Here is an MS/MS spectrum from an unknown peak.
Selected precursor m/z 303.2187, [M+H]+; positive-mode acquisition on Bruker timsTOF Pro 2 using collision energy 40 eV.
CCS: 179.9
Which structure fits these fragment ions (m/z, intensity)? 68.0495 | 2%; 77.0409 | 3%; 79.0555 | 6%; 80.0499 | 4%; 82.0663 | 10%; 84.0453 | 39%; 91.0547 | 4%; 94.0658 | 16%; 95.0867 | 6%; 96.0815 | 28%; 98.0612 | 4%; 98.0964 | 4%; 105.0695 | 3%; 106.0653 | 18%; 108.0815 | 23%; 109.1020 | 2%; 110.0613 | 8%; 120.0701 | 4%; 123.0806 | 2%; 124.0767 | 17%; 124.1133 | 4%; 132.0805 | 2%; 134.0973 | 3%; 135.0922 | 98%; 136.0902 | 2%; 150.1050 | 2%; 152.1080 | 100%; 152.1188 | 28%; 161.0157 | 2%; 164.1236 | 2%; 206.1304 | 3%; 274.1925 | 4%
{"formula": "C17H26N4O", "smiles": "c1(CNC(=O)C2CC2C2CCNCC2)cccc(N(C)C)n1"}
